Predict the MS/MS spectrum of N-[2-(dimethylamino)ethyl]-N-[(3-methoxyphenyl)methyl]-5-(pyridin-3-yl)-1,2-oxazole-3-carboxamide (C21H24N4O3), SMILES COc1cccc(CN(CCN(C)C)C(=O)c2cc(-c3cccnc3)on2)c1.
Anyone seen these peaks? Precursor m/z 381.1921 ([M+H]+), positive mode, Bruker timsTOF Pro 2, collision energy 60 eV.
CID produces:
m/e	height (%)	label
77.0395	11	C6H5+
78.0468	7	C6H6+
91.0547	48	C7H7+
106.0415	7
121.0651	100	C8H9O+
CCS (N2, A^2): 197.2
